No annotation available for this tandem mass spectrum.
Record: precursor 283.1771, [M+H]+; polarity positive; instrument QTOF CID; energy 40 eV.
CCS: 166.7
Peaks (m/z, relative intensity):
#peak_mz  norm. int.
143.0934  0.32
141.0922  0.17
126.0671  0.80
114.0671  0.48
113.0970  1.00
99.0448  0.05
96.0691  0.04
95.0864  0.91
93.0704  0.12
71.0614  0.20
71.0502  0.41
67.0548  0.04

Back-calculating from [M+H]+, 283.1771 - 1.0073 yields a neutral mass of 282.1698 Da.
Entry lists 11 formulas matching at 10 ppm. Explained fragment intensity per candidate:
C10H23FN4O4 -1.8 ppm, 53%
C13H22N4O3 +2.2 ppm, 100%
C11H27N2O4P -3.6 ppm, 71%
C8H23ClN8O +5.3 ppm, 35%
C13H22F4N2 -7.4 ppm, 44%
C13H22N4O3 is favoured by the fragmentation data (+2.2 ppm; RDBE 5).
Main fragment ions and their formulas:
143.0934 C5H11N4O+, loss of C8H12O2
141.0922 C8H13O2+, loss of C5H10N4O
126.0671 C5H8N3O+, loss of C8H15NO2
114.0671 C4H8N3O+, loss of C9H15NO2
113.0970 C7H13O+, loss of C6H10N4O2
95.0864 C7H11+, loss of C6H12N4O3
71.0502 C4H7O+, loss of C9H16N4O2
Fragment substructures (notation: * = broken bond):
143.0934 *NCc1nc(N(C)C)no1
141.0922 *C(=O)C1CCCOC1CC
126.0671 *Cc1nc(N(C)C)no1
114.0671 *c1nc(N(C)C)no1
ID: CCC1OCCCC1C(=O)NCc1nc(N(C)C)no1  FORMULA: C13H22N4O3
